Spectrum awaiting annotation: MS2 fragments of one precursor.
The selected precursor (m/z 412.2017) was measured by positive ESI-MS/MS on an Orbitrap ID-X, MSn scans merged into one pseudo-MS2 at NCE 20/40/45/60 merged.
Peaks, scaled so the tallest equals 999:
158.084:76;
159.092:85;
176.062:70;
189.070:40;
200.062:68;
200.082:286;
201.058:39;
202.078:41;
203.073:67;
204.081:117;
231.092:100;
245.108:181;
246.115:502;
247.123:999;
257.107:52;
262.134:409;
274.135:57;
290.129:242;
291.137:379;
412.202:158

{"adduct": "[M+H]+", "fragments": "290.129 C18H16N3O+; 262.134 C17H16N3+; 247.123 C17H15N2+; 246.115 C17H14N2+; 245.108 C17H13N2+; 231.092 C16H11N2+; 200.082 C11H10N3O+; 159.092 C10H11N2+", "formula": "C26H25N3O2", "rdbe": "16", "class": "Quinolines and derivatives / Aminoquinolines and derivatives", "groups": "amide; benzene ring; pyridine", "smiles": "CCc1ccc(OCc2ccccc2C(=O)Nc2ccc3nc(C)cc(N)c3c2)cc1"}
